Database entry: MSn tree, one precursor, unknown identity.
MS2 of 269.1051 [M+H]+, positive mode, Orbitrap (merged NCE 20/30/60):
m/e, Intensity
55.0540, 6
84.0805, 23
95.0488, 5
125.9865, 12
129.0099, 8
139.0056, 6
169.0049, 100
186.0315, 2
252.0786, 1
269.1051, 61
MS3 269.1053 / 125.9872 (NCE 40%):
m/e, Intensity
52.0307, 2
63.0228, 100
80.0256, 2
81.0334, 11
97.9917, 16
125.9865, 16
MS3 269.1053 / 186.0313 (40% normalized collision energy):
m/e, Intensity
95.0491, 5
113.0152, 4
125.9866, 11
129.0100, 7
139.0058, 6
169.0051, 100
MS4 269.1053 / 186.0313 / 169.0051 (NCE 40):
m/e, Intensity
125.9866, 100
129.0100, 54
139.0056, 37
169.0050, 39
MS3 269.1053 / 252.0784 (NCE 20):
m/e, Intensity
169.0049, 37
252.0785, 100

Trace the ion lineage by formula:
C13H18ClN2O2+, minus C7H15N2O gives C6H3ClO+
C13H18ClN2O2+, minus C5H9N gives C8H9ClNO2+, minus H3N gives C8H6ClO2+
C13H18ClN2O2+, minus H3N gives C13H15ClNO2+
formula: C13H17ClN2O2
smiles: COc1cc(Cl)ccc1C(=O)NC1CCNCC1
